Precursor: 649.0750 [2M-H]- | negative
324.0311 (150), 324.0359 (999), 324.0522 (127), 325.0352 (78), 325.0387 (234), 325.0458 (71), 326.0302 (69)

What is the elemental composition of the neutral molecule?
C14H12FNO5S
Which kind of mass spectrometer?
Bruker timsTOF Pro 2
Which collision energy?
20 eV
CCS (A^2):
230.3
